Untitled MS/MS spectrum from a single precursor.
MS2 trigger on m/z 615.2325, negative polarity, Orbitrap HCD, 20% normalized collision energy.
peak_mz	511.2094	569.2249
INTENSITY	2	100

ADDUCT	[M+HCOO]-
NEUTRAL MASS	570.2339
FORMULA	C29H30N8O5
GROUPS	amide, tertiary amine, benzene ring, pyridine, morpholine, imidazole
SMILES	c1(NC(=O)c2ccc(OCCN3CCOCC3)cc2)cccc(Oc2cc3c(cn2)nc(-c2nonc2N)n3CC)c1
